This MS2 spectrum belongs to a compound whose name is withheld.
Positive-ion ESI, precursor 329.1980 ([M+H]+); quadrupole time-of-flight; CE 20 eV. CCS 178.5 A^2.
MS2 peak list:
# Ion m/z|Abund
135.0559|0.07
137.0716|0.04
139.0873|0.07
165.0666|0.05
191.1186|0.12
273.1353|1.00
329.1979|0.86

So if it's [M+H]+, the molecule itself is 329.1980 - 1.0073 = 328.1907 Da.
10 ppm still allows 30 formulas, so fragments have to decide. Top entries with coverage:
C18H24N4O2 +2.4 ppm, 100%
C14H29FO7 +3.0 ppm, 74%
C18H32OS2 +3.9 ppm, 74%
C15H28ClF3N2 +4.3 ppm, 74%
C13H25ClN8 +5.0 ppm, 74%
The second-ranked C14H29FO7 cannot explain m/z 191.1186, whereas C18H24N4O2 assigns it as C11H15N2O+.
The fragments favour C18H24N4O2 (+2.4 ppm; RDBE 9).
Working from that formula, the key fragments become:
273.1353 C14H17N4O2+, loss of C4H8
191.1186 C11H15N2O+, loss of C7H10N2O
165.0666 C8H9N2O2+, loss of C10H16N2
139.0873 C7H11N2O+, loss of C11H14N2O
137.0716 C7H9N2O+, loss of C11H16N2O
135.0559 C7H7N2O+, loss of C11H18N2O
Fragment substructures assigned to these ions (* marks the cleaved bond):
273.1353 *n1ncc(C(=O)N(C)c2ccc(OC)nc2)c1C1CC1
191.1186 *C(=O)c1cnn(C(C)CC)c1C1CC1
165.0666 *C(=O)N(C)c1ccc(OC)nc1
139.0873 *N(C)c1ccc(OC)nc1
Correct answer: CCC(C)n1ncc(C(=O)N(C)c2ccc(OC)nc2)c1C1CC1 with formula C18H24N4O2
